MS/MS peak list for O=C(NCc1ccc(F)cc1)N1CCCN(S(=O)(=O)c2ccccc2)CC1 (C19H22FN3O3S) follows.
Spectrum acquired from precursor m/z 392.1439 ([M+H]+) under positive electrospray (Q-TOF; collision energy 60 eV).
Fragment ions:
above 30% of base peak: m/z 77.0391 [C6H5+] 99.0926 [C5H11N2+] 109.0458 [C7H6F+]
5-30%: m/z 68.0501 [C4H6N+] 70.0656 [C4H8N+] 83.0293 85.0765 [C4H9N2+] 141.0014 184.0438 241.1009
below 5%: m/z 98.0850 [C5H10N2+] 125.0065 126.0801 [C6H10N2O+] 213.0697
